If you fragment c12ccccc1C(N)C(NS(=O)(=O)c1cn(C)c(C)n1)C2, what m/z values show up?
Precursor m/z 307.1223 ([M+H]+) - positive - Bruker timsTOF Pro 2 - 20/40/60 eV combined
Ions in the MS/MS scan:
strong (>30%): 290.096 [C14H16N3O2S+] 131.074 [C9H9N+] 130.066 [C9H8N+]
medium (5-30%): 145.044 103.055 [C8H7+]
weak (<5%): 226.135 161.039 143.028 [C5H7N2OS+] 127.033 97.077 [C5H9N2+]
